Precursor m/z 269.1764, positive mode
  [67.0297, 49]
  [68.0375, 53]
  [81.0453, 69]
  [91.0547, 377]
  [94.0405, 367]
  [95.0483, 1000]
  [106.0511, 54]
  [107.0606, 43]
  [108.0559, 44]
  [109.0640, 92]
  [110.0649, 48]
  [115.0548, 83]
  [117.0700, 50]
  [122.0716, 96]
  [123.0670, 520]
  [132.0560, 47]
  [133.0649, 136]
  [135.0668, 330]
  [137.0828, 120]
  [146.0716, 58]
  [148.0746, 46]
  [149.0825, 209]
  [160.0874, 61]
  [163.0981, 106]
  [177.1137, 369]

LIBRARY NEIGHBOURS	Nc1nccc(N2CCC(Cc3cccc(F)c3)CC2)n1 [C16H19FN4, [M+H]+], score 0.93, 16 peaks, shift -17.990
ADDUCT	[M+H]+
NEUTRAL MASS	268.1688
CANDIDATE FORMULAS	C16H20N4 (+1.2 ppm), C13H21FN4O (-3.0 ppm), C8H24N6O2S (+3.6 ppm), C15H25ClN2 (-5.6 ppm), C10H25ClN4O2 (+9.4 ppm); 11 CHNOPSFCl formulas within 10 ppm
FORMULA	C16H20N4
FRAGMENTS	123.0670 C5H7N4+, 95.0483 C4H5N3+, 91.0547 C7H7+
DIAGNOSTIC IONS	91.0547 = benzyl/tropylium
SMILES	Nc1nccc(N2CCC(Cc3ccccc3)CC2)n1
INSTRUMENT	Bruker timsTOF Pro 2
COLLISION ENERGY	60 eV
CCS	172.0
